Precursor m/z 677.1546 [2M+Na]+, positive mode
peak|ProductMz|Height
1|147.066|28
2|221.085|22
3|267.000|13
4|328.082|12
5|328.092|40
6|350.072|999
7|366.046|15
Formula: C17H11F2N3O2
Instrument: Bruker timsTOF Pro 2
Collision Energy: 20/40/60 eV combined
Ccs: 239.7
